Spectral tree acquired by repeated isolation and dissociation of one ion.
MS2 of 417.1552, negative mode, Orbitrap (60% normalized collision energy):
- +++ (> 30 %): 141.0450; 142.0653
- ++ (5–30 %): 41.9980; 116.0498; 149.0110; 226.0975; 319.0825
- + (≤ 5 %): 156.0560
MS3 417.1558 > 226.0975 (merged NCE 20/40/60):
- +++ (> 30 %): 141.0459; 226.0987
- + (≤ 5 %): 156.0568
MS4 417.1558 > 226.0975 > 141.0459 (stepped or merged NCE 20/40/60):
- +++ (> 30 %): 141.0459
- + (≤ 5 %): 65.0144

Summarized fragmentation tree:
C23H21N4O4- -(C10H9NO3)-> C13H12N3O- -(C4H7NO)-> C9H5N2-
Selected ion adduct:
[M-H]-
Write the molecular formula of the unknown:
C23H22N4O4
What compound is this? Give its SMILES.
CCCc1nnc(-c2cc3ccccc3n2CC(=O)Nc2ccc3c(c2)OCCO3)o1
